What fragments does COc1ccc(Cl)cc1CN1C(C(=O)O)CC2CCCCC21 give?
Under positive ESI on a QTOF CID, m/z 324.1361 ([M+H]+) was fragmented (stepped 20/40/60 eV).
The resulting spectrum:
- S over 30%: 324.1369 155.0261 125.0156
- M 5 to 30%: 127.0311 99.0000 91.0547 89.0390
- W up to 5%: 168.1022 153.0211
